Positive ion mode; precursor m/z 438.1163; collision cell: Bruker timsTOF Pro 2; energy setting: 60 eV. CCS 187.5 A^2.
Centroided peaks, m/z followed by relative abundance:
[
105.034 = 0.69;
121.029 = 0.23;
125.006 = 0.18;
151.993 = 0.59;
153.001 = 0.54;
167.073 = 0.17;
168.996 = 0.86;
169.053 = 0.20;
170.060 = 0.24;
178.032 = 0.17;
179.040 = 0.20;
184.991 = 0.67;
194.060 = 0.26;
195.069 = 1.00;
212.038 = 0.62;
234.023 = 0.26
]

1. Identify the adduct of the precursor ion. [M+H]+
2. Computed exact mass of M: 437.1079
3. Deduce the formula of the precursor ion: C19H24N3O5S2+
4. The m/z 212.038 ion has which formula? C9H10NO3S+
5. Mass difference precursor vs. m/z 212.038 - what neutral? C10H14N2O2S
6. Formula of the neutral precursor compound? C19H23N3O5S2
7. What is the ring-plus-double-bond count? 10
8. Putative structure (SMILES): CN(C)S(=O)(=O)c1cccc(C(=O)Nc2ccc(S(=O)(=O)N3CCCC3)cc2)c1
